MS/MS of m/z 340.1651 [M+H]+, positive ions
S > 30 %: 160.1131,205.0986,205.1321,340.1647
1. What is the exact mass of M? 339.1583
2. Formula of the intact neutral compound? C19H21N3O3
3. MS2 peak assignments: 205.1321 C12H17N2O+; 205.0986 C11H13N2O2+; 160.1131 C11H14N+
4. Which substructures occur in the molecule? amide, lactam, benzene ring, pyridine
5. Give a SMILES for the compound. Cc1ccnc(O)c1C(=O)NC1CCCN(Cc2ccccc2)C1=O
6. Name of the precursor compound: N-(1-benzyl-2-oxopiperidin-3-yl)-2-hydroxy-4-methylpyridine-3-carboxamide
7. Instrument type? Bruker timsTOF Pro 2
8. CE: 20 eV
9. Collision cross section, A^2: 263.7
